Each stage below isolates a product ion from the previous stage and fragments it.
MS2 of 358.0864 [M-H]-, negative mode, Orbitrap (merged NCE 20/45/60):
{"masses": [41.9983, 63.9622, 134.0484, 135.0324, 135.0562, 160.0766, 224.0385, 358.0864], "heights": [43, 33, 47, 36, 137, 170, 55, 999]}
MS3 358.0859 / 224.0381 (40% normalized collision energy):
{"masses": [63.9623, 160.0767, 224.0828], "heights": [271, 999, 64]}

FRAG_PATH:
C17H16N3O4S-, minus C7H6N2O gives C10H10NO3S-
{"formula": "C17H17N3O4S", "smiles": "O=C1CCCN1c1ccc(S(=O)(=O)Nc2cnc3c(c2)CCO3)cc1"}
